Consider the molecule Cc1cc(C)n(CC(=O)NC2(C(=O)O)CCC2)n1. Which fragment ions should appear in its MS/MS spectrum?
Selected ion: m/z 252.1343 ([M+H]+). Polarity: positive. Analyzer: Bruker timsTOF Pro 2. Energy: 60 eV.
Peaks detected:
[68.0507 <4> 77.0395 <5> 79.0555 <12> 80.0508 <20> 81.0716 <2> 82.0661 <20> 92.0502 <3> 97.0768 <3> 109.0768 <100>]
CCS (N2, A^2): 157.5
